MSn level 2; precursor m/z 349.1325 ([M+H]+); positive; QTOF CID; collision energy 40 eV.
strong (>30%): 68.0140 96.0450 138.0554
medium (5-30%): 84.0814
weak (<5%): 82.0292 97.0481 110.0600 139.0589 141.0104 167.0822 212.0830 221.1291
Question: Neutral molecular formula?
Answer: C18H21ClN2O3
Question: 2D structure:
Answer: CCc1noc(C)c1C(=O)N1CCC(Oc2ccccc2Cl)CC1
Question: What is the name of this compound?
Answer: 4-(2-chlorophenoxy)-1-(3-ethyl-5-methyl-1,2-oxazole-4-carbonyl)piperidine
